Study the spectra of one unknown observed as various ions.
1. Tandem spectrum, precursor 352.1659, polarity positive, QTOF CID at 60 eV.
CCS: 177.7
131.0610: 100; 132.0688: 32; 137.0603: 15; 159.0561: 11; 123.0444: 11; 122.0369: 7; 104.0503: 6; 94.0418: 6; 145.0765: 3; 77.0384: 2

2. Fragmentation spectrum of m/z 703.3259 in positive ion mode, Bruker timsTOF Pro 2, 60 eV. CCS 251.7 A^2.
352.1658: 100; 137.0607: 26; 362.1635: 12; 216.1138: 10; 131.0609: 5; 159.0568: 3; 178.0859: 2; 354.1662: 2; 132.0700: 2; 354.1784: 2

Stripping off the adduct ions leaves 351.1586 from 352.1659 as [M+H]+; 351.1593 from 703.3259 as [2M+H]+.
What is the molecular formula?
C20H21N3O3
Which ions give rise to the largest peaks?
from the [M+H]+ precursor, 159.0561 C9H7N2O+; 137.0603 C8H9O2+; 132.0688 C8H8N2+; 131.0610 C8H7N2+; 123.0444 C7H7O2+
Enter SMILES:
COc1cc(CN(C(=O)Cc2c[nH]c3ncccc23)C2CC2)ccc1O
